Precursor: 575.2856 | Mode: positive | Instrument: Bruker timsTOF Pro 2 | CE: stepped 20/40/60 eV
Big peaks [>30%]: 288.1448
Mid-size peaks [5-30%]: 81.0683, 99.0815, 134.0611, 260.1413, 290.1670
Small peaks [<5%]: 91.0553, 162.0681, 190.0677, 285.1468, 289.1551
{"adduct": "[2M+H]+", "neutral_mass": "287.1382", "formula": "C14H17N5O2", "fragments": "288.1448 C14H18N5O2+; 99.0815 C6H11O+; 81.0683 C6H9+", "rdbe": "9", "smiles": "NC(=O)c1ccc(-c2nnn(CC3CCCCO3)n2)cc1", "name": "4-{2-[(oxan-2-yl)methyl]-2H-1,2,3,4-tetrazol-5-yl}benzamide"}
